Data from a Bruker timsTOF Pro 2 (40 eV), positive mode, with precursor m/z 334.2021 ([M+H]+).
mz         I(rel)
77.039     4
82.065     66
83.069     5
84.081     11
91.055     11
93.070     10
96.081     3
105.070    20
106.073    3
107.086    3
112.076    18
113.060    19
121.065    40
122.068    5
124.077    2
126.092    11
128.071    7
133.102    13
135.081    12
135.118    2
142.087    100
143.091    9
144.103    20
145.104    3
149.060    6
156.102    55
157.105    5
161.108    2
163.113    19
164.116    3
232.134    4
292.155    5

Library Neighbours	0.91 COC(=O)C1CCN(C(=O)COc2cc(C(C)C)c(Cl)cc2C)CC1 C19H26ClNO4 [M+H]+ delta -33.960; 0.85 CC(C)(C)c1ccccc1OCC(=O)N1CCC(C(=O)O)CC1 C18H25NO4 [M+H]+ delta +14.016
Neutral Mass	333.1940
Formula	C19H27NO4
Diagnostic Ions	91.055 = benzyl/tropylium
Groups	ester; amide; methoxy; benzene ring; piperidine
Smiles	COC(=O)C1CCN(C(=O)COc2ccc(C(C)C)c(C)c2)CC1
Name	methyl 1-{2-[3-methyl-4-(propan-2-yl)phenoxy]acetyl}piperidine-4-carboxylate
